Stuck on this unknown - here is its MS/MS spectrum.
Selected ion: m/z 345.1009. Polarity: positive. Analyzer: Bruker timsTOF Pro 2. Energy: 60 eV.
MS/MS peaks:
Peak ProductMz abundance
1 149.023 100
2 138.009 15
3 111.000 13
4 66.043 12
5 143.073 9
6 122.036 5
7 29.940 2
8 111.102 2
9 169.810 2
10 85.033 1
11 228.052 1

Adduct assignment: [M+H]+
What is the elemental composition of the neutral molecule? C18H17ClN2O3
Functional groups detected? amide; aniline nitrogen; benzene ring; pyrrolidine; aryl chloride
Top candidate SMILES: O=C(NC1CCN(c2cccc(Cl)c2)C1)c1cccc2c1OCO2
